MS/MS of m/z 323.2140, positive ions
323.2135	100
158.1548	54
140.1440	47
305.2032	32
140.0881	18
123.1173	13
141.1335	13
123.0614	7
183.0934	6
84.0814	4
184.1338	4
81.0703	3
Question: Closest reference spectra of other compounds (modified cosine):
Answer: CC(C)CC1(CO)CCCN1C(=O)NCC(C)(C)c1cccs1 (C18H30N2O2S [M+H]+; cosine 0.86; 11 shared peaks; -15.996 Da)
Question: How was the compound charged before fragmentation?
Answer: [M+H]+
Question: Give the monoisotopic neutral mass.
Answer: 322.2057
Question: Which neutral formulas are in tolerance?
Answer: C18H27FN2O2 (+3.3 ppm), C15H31FN2O2S (-7.2 ppm), C13H25F3N6 (-7.9 ppm); 18 CHNOPSFCl formulas within 10 ppm
Question: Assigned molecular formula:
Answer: C18H27FN2O2
Question: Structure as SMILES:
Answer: CC(C)CC1(CO)CCCN1C(=O)NCCc1ccc(F)cc1
Question: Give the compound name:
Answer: N-[2-(4-fluorophenyl)ethyl]-2-(hydroxymethyl)-2-(2-methylpropyl)pyrrolidine-1-carboxamide
Question: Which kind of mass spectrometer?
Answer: Bruker timsTOF Pro 2
Question: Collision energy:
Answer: 20 eV
Question: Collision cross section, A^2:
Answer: 175.9
